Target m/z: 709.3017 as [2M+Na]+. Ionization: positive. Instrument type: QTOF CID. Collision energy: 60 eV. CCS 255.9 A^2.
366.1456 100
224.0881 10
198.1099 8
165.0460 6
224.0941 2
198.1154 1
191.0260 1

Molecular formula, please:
C15H25N3O4S
Structure, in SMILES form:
Cc1csc(C(C)NC(=O)NCC2(OCCO)CCOCC2)n1
